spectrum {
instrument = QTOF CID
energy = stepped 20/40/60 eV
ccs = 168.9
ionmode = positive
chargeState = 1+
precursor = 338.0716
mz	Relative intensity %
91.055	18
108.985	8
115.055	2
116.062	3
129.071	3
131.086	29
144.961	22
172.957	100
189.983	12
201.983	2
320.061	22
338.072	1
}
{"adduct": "[M+H]+", "neutral_mass": "337.0636", "fragments": "320.061 C17H16Cl2NO+; 172.957 C7H3Cl2O+; 144.961 C6H3Cl2+; 131.086 C10H11+; 91.055 C7H7+", "formula": "C17H17Cl2NO2", "rdbe": "9", "smiles": "O=C(NCC(O)CCc1ccccc1)c1c(Cl)cccc1Cl", "name": "2,6-dichloro-N-(2-hydroxy-4-phenylbutyl)benzamide"}
